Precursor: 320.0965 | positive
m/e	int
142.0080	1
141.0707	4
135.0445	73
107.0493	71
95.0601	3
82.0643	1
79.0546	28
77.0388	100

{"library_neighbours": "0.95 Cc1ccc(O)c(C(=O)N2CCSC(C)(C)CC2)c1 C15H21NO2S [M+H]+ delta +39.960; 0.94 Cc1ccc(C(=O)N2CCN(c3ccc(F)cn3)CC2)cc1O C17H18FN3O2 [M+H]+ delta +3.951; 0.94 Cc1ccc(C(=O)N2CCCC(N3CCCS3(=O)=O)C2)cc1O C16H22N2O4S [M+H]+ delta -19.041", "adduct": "[M+H]+", "formula": "C16H17NO4S", "fragments": "135.0445 C8H7O2+, 107.0493 C7H7O+, 79.0546 C6H7+, 77.0388 C6H5+", "diagnostic_ions": "77.0388 = phenyl", "smiles": "Cc1ccc(C(=O)NCCS(=O)(=O)c2ccccc2)c(O)c1", "name": "N-[2-(benzenesulfonyl)ethyl]-2-hydroxy-4-methylbenzamide", "instrument": "Bruker timsTOF Pro 2", "collision_energy": "60 eV", "ccs": "172.6"}
